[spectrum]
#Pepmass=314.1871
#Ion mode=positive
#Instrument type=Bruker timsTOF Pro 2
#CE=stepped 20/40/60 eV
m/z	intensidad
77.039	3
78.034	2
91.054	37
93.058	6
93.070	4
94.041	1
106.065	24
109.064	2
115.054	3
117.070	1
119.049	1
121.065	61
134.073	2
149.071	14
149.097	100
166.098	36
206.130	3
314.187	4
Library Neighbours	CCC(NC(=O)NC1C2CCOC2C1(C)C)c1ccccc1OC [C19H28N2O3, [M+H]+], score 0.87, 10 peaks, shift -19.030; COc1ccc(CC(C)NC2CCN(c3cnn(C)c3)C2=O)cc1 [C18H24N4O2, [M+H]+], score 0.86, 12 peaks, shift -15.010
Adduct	[M+H]+
Formula	C18H23N3O2
Diagnostic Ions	77.039 = phenyl
Smiles	COc1ccccc1C(C)(C)NC(=O)NCCc1cccnc1
Name	3-[2-(2-methoxyphenyl)propan-2-yl]-1-[2-(pyridin-3-yl)ethyl]urea
